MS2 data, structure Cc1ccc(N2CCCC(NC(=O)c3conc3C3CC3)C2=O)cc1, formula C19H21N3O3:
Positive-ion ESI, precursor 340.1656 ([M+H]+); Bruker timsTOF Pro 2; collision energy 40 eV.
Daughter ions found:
DOMINANT (over 30%): 160.1128 | INTERMEDIATE (5 to 30%): 108.0451	120.0817 | MINOR (up to 5%): 118.0659	136.0405	187.1238	188.1077
CCS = 183.0
